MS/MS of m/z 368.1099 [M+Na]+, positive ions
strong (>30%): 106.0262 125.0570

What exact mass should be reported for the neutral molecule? 345.1212. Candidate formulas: C18H19NO6 (-1.6 ppm), C12H28NO4PS2 (+2.7 ppm), C14H16ClN9 (-3.0 ppm), C11H25ClFN5S2 (-5.0 ppm); 34 CHNOPSFCl formulas within 5 ppm. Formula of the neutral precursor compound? C18H19NO6. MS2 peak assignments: 125.0570 C5H10NaO2+; 106.0262 C4H5NNaO+. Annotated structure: CC1=C(C(=O)OCC2CCCO2)C2(O)C(=O)c3ccccc3C2(O)N1. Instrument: Orbitrap ID-X. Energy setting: NCE 60%.
